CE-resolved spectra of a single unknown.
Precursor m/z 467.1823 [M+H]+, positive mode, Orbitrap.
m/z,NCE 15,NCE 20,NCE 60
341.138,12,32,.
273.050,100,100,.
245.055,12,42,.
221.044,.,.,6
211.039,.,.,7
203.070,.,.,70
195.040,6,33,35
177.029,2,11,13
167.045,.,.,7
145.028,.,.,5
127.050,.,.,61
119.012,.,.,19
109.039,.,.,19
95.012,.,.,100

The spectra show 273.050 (C13H9N2O5+) as the strongest signal at low energy, with 95.012 (C5H3O2+) taking its place at high energy.
Question: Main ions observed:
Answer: 341.138 C20H21O5+, 273.050 C13H9N2O5+, 245.055 C12H9N2O4+, 195.040 C8H7N2O4+, 177.029 C8H5N2O3+, 127.050 C5H7N2O2+, 119.012 C7H3O2+, 109.039 C5H5N2O+
Question: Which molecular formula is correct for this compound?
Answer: C25H26N2O7
Question: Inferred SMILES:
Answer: COc1cc(C2C(C(=O)c3ccco3)=C(O)C(=O)N2c2cc(C)on2)ccc1OCCC(C)C
